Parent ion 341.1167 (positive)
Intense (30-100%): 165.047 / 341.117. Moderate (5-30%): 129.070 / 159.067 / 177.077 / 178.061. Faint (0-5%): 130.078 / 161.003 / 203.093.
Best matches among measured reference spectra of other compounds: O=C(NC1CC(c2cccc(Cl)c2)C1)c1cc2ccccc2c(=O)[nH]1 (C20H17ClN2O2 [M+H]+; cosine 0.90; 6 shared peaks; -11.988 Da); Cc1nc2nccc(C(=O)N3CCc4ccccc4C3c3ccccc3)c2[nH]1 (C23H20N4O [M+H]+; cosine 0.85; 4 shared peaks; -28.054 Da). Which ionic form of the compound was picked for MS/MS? [M+H]+. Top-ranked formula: C18H17ClN4O. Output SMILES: Cc1nc2nccc(C(=O)NC3CC(c4ccc(Cl)cc4)C3)c2[nH]1. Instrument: Orbitrap ID-X. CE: NCE 20%.
